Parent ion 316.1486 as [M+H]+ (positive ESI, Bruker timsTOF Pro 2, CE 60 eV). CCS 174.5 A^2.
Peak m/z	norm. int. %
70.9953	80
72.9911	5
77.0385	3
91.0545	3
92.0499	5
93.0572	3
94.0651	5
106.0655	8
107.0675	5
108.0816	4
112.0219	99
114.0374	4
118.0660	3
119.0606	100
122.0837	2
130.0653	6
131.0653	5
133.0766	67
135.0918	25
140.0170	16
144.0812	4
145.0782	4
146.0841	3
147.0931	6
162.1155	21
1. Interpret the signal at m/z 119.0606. C7H7N2+
2. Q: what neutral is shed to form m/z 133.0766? C9H13NOS
3. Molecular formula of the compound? C17H21N3OS
4. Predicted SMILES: Cc1nc(CC(=O)N2CC(C)CN(C)c3ccccc32)cs1
